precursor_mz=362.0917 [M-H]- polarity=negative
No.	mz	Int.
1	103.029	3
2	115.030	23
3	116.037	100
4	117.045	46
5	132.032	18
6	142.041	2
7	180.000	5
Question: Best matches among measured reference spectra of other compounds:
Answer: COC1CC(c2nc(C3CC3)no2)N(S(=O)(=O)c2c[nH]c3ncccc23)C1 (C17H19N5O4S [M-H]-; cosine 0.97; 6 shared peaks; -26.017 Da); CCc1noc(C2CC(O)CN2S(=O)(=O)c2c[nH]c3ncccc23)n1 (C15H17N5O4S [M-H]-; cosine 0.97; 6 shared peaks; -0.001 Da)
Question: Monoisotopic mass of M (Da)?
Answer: 363.1001
Question: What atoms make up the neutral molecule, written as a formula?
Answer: C15H17N5O4S
Question: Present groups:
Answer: methoxy, sulfonamide, pyridine, pyrrolidine
Question: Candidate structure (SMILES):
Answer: c1ccnc2[nH]cc(S(=O)(=O)N3CC(OC)CC3c3nc(C)no3)c12
Question: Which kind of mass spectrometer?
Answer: Bruker timsTOF Pro 2
Question: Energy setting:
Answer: 60 eV
Question: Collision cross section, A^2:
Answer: 178.9
